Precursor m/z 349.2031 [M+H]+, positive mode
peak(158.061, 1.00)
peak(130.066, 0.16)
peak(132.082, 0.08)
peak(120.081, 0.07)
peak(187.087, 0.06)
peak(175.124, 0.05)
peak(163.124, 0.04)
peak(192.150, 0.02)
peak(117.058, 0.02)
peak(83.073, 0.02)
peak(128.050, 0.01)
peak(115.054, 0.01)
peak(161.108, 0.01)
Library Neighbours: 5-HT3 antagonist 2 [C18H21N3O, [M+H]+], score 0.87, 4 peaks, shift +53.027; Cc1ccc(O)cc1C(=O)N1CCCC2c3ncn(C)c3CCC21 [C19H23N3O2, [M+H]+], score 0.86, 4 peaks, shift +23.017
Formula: C21H24N4O
Fragments: 187.087 C11H11N2O+; 175.124 C11H15N2+; 163.124 C10H15N2+; 158.061 C10H8NO+; 132.082 C9H10N+; 130.066 C9H8N+; 120.081 C8H10N+
Rdbe: 12
Groups: secondary amine; tertiary amine; benzene ring; pyridine; pyrrolidine
Smiles: CN1CCC(CNCc2cc3ccccc3nc2O)C1c1cccnc1
Instrument: Bruker timsTOF Pro 2
Collision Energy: 40 eV
Ccs: 184.2
